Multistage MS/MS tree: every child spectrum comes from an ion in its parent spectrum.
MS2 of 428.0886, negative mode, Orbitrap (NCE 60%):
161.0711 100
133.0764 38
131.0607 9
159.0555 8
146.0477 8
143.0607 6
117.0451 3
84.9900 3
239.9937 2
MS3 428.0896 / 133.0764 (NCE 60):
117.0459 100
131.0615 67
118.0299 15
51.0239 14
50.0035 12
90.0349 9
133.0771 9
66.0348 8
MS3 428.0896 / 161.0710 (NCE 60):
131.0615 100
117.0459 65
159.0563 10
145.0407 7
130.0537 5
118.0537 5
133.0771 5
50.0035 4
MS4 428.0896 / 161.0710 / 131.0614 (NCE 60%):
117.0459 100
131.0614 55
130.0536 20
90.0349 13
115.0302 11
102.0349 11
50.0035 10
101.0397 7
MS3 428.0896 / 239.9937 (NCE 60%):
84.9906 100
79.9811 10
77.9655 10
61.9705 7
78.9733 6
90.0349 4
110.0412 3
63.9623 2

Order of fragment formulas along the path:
C18H17F3N3O4S-, minus C10H8F3NO4S gives C8H9N2-
C18H17F3N3O4S-, minus C9H8F3NO3S gives C9H9N2O-, minus CH2O gives C8H7N2-
Adduct: [M-H]-
Formula: C18H18F3N3O4S
Smiles: Cc1nn(CCNS(=O)(=O)c2ccc(OC(F)(F)F)cc2)c(C)c1-c1ccco1
